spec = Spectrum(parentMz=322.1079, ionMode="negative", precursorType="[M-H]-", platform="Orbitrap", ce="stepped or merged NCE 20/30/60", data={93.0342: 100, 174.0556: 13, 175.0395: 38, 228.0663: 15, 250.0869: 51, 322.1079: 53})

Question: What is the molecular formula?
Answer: C19H17NO4
Question: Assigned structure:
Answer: O=C(Nc1ccc2c(C)cc(=O)oc2c1)C(C)Oc1ccccc1
